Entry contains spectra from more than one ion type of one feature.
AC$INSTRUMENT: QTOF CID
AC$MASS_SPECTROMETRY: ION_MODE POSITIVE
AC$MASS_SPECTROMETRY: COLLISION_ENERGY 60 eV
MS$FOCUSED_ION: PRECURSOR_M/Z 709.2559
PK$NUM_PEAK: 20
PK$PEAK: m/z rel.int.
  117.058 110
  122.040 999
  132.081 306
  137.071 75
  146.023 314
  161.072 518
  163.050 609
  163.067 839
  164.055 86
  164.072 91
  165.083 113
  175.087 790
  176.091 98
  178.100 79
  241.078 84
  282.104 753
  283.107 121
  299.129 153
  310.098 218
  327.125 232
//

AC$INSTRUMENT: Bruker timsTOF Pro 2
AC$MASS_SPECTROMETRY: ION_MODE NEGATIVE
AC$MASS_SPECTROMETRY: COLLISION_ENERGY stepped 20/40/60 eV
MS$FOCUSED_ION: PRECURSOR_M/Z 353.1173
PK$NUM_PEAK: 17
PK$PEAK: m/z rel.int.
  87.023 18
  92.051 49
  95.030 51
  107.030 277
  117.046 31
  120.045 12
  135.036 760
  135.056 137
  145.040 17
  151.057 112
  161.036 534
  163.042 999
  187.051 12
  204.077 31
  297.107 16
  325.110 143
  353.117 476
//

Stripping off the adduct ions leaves 354.1243 from 709.2559 as [2M+H]+; 354.1246 from 353.1173 as [M-H]-.
Which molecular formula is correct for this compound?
C17H15FN6O2
Annotate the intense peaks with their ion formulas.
from the [M-H]- precursor, 163.042 C7H4FN4-, 161.036 C8H5N2O2-, 135.056 C7H7N2O-, 95.030 C6H4F-, 92.051 C6H6N-
Give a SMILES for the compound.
CC(C(=O)Nc1ccc(C(N)=O)cc1)n1nnc(-c2ccc(F)cc2)n1
